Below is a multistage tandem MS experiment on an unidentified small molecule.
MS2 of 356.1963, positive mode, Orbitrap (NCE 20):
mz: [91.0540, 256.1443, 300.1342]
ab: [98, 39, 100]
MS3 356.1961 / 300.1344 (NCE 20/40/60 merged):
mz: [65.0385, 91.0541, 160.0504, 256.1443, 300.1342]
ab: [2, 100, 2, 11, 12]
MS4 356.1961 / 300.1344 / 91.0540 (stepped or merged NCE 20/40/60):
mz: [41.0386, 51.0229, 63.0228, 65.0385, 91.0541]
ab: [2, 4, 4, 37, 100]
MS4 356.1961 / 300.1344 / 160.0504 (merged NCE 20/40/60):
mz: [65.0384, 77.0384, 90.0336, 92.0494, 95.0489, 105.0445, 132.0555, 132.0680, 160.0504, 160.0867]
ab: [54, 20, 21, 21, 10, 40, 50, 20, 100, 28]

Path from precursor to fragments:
C20H26N3O3+, minus C4H8 gives C16H18N3O3+, minus C9H11N3O3 gives C7H7+
C20H26N3O3+, minus C4H8 gives C16H18N3O3+, minus C8H12O2 gives C8H6N3O+
adduct: [M+H]+
formula: C20H25N3O3
smiles: CC(C)(C)n1nc(C2CCC(=O)C2)cc1NC(=O)OCc1ccccc1
